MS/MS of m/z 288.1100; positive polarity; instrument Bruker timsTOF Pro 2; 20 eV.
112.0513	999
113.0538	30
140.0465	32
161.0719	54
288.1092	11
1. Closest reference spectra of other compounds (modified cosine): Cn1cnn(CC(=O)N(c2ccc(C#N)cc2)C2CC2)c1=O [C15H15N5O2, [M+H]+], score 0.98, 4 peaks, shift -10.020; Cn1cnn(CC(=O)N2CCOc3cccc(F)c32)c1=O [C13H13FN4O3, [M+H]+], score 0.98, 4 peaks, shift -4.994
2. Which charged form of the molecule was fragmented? [M+H]+
3. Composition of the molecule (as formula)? C13H13N5O3
4. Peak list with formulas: 161.0719 C9H9N2O+; 112.0513 C4H6N3O+
5. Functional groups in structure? methoxy, benzene ring
6. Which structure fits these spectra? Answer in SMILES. COc1cccc(-c2noc(Cn3ncn(C)c3=O)n2)c1
7. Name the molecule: 1-{[3-(3-methoxyphenyl)-1,2,4-oxadiazol-5-yl]methyl}-4-methyl-4,5-dihydro-1H-1,2,4-triazol-5-one
